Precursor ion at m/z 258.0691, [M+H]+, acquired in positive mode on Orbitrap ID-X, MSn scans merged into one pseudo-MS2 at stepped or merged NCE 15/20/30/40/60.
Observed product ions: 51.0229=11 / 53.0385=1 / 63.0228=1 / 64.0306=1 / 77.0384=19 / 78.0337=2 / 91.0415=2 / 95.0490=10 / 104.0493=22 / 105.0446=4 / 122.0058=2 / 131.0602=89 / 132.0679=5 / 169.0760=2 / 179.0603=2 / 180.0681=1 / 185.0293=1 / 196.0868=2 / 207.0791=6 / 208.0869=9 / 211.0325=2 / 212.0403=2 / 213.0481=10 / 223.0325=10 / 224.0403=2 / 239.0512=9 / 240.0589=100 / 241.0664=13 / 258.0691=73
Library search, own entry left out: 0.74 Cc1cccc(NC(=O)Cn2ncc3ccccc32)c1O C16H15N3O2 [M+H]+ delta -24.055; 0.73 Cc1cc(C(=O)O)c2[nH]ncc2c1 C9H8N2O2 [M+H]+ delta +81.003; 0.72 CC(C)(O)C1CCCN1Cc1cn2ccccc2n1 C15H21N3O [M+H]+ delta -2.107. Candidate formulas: C12H13ClFNO2 (-0.2 ppm), C13H11N3OS (-1.8 ppm), C8H14F2NO4P (-4.0 ppm), C15H12ClNO (+4.2 ppm); 12 CHNOPSFCl formulas within 5 ppm. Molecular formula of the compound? C13H11N3OS. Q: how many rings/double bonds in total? 10. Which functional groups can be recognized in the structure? benzene ring, thiophene, imidazole. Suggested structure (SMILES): n1c(CC(=NO)c2cccs2)[nH]c2ccccc12.
